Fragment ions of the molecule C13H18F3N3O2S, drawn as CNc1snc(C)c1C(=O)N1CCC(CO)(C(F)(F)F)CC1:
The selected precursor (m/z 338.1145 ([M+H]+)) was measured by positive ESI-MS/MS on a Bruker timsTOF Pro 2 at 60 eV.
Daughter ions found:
```text
155.028 ... 100
114.001 ... 54
86.006 ... 30
128.017 ... 26
166.084 ... 24
74.006 ... 18
82.029 ... 17
184.095 ... 16
```
